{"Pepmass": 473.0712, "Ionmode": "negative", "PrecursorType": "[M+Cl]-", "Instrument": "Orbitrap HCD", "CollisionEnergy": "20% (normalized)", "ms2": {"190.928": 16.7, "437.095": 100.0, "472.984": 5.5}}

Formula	C20H23ClN2O5S
Smiles	O=C(COc1ccc(S(=O)(=O)NCc2ccccc2)cc1Cl)NCC1CCCO1
